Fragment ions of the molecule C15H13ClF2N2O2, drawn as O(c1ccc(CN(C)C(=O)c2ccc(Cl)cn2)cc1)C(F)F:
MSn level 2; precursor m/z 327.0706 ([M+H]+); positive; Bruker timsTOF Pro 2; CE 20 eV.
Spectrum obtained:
**large (> 30 %)** 157.046 / 157.050 / 158.048
